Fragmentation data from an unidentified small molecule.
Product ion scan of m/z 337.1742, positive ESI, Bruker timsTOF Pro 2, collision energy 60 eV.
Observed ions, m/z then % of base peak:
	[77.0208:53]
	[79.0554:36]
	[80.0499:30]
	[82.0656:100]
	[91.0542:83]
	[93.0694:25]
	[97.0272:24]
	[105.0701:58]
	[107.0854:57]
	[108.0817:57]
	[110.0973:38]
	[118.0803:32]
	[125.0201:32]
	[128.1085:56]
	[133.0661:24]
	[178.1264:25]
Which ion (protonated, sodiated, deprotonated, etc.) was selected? [M+H]+. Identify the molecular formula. C15H23F3N2O3. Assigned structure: NC(=O)C1CCOC1CC1CCN(C(=O)CCC(F)(F)F)CC1.
